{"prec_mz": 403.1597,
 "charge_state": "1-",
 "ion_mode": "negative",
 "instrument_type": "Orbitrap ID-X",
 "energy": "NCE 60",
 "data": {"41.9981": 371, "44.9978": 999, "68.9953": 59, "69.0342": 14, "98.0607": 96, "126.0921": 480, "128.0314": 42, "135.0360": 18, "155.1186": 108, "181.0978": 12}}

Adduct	[M+HCOO]-
Neutral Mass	358.1617
Formula	C16H21F3N4O2
Precursor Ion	C17H22F3N4O4-
Fragments	155.1186 C8H15N2O-, 126.0921 C7H12NO-, 98.0607 C5H8NO-, 68.9953 CF3-, 41.9981 CNO-
Smiles	c1cc(C(F)(F)F)c(CNC(=O)NCC2(C(=O)NCC)CCC2)cn1
